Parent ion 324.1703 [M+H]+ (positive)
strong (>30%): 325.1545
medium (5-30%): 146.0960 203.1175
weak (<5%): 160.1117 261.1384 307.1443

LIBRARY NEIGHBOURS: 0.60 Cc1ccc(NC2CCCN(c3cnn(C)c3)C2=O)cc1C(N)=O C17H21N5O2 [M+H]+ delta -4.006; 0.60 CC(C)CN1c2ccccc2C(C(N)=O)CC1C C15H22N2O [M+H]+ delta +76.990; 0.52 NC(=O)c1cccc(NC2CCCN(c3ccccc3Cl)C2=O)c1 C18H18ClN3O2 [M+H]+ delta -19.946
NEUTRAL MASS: 323.1634
CANDIDATE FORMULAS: C16H25ClF3N (+0.8 ppm), C19H21N3O2 (-1.1 ppm), C14H22ClN7 (+1.6 ppm), C14H24F3N3S (-4.0 ppm), C16H22FN3O3 (-4.6 ppm); 14 CHNOPSFCl formulas within 5 ppm
FORMULA: C19H21N3O2
FRAGMENTS: 307.1443 C19H19N2O2+; 261.1384 C18H17N2+; 203.1175 C12H15N2O+; 146.0960 C10H12N+
SMILES: C1(=O)C(Nc2ccc(C)c(C(N)=O)c2)CCCN1c1ccccc1
INSTRUMENT: Orbitrap ID-X
COLLISION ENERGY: NCE 20
